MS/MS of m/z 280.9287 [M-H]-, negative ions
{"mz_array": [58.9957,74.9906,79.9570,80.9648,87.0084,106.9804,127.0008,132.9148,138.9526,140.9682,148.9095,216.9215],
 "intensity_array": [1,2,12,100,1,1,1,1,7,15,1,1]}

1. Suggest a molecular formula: C4H10O6S4
2. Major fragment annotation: 140.9682 C2H5O3S2-, 80.9648 HO3S-, 79.9570 O3S-
3. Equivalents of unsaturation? 0
4. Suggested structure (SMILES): O=S(=O)(O)CCSSCCS(=O)(=O)O
5. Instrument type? Orbitrap ID-X
6. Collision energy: NCE 60%
